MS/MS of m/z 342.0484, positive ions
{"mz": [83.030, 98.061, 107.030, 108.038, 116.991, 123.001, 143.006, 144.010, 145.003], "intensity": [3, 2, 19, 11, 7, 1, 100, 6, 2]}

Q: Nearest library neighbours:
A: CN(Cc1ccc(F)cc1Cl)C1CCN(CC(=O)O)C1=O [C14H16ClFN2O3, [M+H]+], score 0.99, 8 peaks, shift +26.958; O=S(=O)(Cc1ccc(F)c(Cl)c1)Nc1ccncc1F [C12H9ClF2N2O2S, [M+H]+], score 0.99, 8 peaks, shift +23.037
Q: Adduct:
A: [M+H]+
Q: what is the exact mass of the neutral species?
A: 341.0401
Q: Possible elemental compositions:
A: C12H4FN9O3 (-2.9 ppm), C14H13ClFN3O2S (+3.0 ppm), C9H15F4NO4S2 (+9.6 ppm), C7H18ClFN3O5PS (+9.9 ppm); 108 CHNOPSFCl formulas within 10 ppm
Q: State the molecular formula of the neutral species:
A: C14H13ClFN3O2S
Q: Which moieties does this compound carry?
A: lactam, thioether, benzene ring, aryl fluoride, aryl chloride
Q: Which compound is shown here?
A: 1-[(5-{[(5-chloro-2-fluorophenyl)methyl]sulfanyl}-1,3,4-oxadiazol-2-yl)methyl]pyrrolidin-2-one
Q: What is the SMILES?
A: c1(Cl)ccc(F)c(CSc2nnc(CN3CCCC3=O)o2)c1
Q: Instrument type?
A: Bruker timsTOF Pro 2
Q: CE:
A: 60 eV
Q: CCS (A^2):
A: 177.5
